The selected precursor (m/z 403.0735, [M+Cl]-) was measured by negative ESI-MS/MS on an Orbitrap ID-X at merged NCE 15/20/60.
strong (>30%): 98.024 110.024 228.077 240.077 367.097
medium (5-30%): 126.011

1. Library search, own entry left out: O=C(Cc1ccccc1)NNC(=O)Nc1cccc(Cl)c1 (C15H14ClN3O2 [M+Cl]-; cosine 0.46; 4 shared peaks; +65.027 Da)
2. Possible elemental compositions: C19H17ClN4O2 (+0.3 ppm), C15H26FO3PS2 (-1.1 ppm), C25H17FS (+1.6 ppm), C9H14F6N6O3 (+2.6 ppm), C11H20F4N2O5S (+3.2 ppm); 71 CHNOPSFCl formulas within 5 ppm
3. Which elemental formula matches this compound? C19H17ClN4O2
4. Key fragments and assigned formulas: 367.097 C19H16ClN4O2-; 240.077 C13H10N3O2-; 228.077 C12H10N3O2-; 110.024 C5H4NO2-; 98.024 C4H4NO2-
5. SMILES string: O=C(NCc1nc2ccccc2[nH]1)C1CC(=O)N(c2ccc(Cl)cc2)C1
